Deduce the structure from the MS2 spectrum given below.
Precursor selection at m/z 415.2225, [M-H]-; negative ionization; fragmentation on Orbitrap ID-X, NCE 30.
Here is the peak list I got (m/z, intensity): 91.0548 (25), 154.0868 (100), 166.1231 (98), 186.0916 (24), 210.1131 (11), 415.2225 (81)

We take [M-H]-, so the intact neutral weighs 415.2225 + 1.0073 = 416.2298 Da.
Taking C23H32N2O5 from the 40 candidates at 5 ppm (-3.2 ppm error, RDBE 9).
Explained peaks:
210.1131 C11H16NO3-, loss of C12H15NO2
186.0916 C12H12NO-, loss of C11H19NO4
166.1231 C10H16NO-, loss of C13H15NO4
154.0868 C8H12NO2-, loss of C15H19NO3
91.0548 C7H7-, loss of C16H24N2O5
For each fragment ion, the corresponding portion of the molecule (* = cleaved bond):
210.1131 *C(C)C(=O)N1C(C(=O)O)CC2CCCC21
166.1231 *C(C)C(=O)N1C(*)CC2CCCC21
154.0868 *N1C(C(=O)O)CC2CCCC21
91.0548 *Cc1ccccc1
Compound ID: Ramipril (Altace); molecular formula C23H32N2O5; SMILES CCOC(=O)C(CCc1ccccc1)NC(C)C(=O)N1C(C(=O)O)CC2CCCC21
What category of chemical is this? Amino acids, peptides, and analogues
